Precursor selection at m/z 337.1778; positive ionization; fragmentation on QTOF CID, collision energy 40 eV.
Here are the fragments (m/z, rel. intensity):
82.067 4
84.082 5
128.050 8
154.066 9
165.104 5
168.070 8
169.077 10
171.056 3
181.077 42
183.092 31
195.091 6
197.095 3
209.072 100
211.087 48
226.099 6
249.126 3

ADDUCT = [M+H]+
NEUTRAL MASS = 336.1699
PRECURSOR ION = C18H21N6O+
FRAGMENTS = 128.050 C9H6N+; 84.082 C5H10N+; 82.067 C5H8N+
FORMULA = C18H20N6O
RDBE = 12
GROUPS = amide; primary amine; benzene ring; pyridine; pyrrolidine
SMILES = Cc1c(C(=O)N2CCC(CN)C2)nnn1-c1cccc2ncccc12
